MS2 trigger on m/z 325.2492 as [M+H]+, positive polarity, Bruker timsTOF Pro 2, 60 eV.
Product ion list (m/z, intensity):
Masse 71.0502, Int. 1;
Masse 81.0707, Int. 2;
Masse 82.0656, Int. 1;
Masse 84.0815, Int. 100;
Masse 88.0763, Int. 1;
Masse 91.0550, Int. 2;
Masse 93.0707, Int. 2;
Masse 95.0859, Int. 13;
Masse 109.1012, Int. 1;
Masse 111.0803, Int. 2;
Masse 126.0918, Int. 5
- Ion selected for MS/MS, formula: C18H33N2O3+
- Determine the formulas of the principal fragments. 126.0918 C7H12NO+, 95.0859 C7H11+, 84.0815 C5H10N+
- Deduce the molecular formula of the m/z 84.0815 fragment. C5H10N+
- Formula: C18H32N2O3
- Which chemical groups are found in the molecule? amide; piperidine
- Suggested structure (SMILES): CCNC(=O)CC1CCCCN1C(=O)CC1CCOC(CC)C1
